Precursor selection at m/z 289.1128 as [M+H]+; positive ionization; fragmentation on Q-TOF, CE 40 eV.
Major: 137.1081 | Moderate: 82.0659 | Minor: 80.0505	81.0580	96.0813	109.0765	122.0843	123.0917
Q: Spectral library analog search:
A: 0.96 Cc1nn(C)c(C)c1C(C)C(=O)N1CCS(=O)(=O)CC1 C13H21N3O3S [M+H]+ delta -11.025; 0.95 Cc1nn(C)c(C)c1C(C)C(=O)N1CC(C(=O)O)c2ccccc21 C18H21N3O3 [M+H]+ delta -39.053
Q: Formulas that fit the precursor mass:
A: C15H22Cl2O (+2.6 ppm), C14H16N4OS (+3.6 ppm), C15H17N2O2P (+9.6 ppm); 36 CHNOPSFCl formulas within 10 ppm
Q: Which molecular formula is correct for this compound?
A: C14H16N4OS
Q: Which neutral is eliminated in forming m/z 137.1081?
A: C6H4N2OS
Q: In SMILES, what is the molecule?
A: Cc1nn(C)c(C)c1C(C)c1nc(-c2ccsc2)no1
